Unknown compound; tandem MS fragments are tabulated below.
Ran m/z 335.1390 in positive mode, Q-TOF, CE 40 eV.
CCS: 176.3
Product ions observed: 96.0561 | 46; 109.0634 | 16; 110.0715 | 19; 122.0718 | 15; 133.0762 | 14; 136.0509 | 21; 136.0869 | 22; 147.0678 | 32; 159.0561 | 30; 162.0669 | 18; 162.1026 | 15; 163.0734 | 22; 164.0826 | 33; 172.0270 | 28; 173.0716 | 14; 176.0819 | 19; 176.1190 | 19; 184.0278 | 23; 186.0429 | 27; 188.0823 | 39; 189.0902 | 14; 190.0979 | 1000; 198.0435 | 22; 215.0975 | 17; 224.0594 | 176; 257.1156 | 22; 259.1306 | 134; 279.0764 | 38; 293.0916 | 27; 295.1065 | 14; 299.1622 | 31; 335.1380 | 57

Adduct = [M+H]+
Formula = C15H19ClN6O
Groups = aniline nitrogen, piperidine, aryl chloride
Smiles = C1(n2cnnc2C2CCN(c3cnn(C)c(=O)c3Cl)CC2)CC1
Name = 4-chloro-5-[4-(4-cyclopropyl-4H-1,2,4-triazol-3-yl)piperidin-1-yl]-2-methyl-2,3-dihydropyridazin-3-one
